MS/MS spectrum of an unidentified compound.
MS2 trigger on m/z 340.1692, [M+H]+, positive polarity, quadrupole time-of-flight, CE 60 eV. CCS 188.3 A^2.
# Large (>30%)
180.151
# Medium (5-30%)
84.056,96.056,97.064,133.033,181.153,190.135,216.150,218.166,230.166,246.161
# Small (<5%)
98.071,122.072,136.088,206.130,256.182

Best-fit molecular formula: C16H25N3O3S
Best-matching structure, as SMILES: O=C(CC1CCS(=O)(=O)C1)Nc1cc(CC2CCCCC2)n[nH]1
